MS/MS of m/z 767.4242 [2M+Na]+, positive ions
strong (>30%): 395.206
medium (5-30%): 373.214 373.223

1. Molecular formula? C20H28N4O3
2. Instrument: Bruker timsTOF Pro 2
3. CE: 40 eV
4. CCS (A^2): 264.0
